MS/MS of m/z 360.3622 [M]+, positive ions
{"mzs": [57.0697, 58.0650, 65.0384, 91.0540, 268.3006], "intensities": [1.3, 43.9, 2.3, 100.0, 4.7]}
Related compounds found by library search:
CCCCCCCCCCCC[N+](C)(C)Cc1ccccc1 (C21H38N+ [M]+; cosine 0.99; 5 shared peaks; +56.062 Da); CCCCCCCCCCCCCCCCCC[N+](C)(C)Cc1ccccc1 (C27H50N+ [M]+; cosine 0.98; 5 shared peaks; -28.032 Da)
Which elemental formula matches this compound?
C25H46N+
Fragment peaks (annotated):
268.3006 C18H38N+, 91.0540 C7H7+, 58.0650 C3H8N+
Neutral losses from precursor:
C7H8 (toluene) to 268.3006
Any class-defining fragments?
91.0540 = benzyl/tropylium, 58.0650 = dimethyliminium
Proposed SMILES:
CCCCCCCCCCCCCCCC[N+](C)(C)Cc1ccccc1
Library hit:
Cetalkonium
Which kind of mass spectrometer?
Orbitrap ID-X
CE:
NCE 60%
